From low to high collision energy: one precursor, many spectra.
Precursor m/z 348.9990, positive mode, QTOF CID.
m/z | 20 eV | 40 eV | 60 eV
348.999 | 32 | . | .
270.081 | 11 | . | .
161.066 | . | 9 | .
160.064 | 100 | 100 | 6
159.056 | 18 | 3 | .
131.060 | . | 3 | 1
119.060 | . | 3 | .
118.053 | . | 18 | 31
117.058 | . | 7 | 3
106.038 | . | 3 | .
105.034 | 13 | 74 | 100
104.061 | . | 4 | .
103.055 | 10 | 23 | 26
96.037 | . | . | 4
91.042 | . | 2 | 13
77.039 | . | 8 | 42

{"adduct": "[M+H]+", "formula": "C15H10BrFN2O2", "smiles": "Fc1ccc(OCc2nnc(-c3ccccc3)o2)c(Br)c1", "name": "2-[(2-bromo-4-fluorophenoxy)methyl]-5-phenyl-1,3,4-oxadiazole"}
